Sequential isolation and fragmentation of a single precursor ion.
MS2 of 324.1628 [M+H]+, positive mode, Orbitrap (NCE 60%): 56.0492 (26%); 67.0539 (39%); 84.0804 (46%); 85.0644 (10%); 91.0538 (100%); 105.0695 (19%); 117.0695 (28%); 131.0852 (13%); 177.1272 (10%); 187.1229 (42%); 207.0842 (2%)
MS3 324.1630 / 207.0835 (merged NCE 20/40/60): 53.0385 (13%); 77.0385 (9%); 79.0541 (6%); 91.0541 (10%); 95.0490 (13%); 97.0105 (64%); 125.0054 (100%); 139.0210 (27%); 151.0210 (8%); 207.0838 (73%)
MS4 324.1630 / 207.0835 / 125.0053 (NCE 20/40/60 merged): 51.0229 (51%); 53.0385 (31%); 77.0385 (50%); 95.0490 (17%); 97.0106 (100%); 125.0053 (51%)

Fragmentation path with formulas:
C17H26NO3S+, minus C5H11NO2 gives C12H15OS+, minus C6H10 gives C6H5OS+
1. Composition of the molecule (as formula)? C17H25NO3S
2. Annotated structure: O=S(=O)(NCC1CCCO1)c1ccc(C2CCCCC2)cc1
